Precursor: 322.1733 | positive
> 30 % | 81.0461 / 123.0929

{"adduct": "[M+H]+", "formula": "C17H21F2N3O", "precursor_ion": "C17H22F2N3O+", "smiles": "C1(O)CC(c2cc(F)ccc2F)N(Cc2ccn(C(C)C)n2)C1", "instrument": "Bruker timsTOF Pro 2", "collision_energy": "40 eV", "ccs": "171.6"}
